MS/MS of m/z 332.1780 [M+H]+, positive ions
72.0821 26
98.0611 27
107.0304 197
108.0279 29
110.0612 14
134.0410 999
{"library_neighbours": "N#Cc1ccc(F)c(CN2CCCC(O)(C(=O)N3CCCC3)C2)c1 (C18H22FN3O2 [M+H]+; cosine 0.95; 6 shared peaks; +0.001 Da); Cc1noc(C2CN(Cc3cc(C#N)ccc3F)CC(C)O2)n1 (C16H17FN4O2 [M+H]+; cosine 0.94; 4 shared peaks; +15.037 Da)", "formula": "C18H22FN3O2", "fragments": "134.0410 C8H5FN+, 107.0304 C7H4F+", "rdbe": "9", "smiles": "c1(CN2CCCC(O)(C(=O)N3CCCC3)C2)ccc(C#N)c(F)c1", "instrument": "Bruker timsTOF Pro 2", "collision_energy": "60 eV", "ccs": "182.7"}
